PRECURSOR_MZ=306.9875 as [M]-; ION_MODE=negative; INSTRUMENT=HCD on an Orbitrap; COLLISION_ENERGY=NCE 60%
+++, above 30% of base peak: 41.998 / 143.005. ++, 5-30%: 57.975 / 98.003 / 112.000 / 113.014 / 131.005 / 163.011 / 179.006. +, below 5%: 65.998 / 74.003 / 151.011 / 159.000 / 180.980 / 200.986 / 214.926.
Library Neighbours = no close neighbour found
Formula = C9H4F3N3O4S
Class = Benzothiazoles
Smiles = NC(=O)c1sc2c([N+](=O)[O-])cc(C(F)(F)F)cc2[n+]1[O-]
Name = CYCLAPOLIN 9
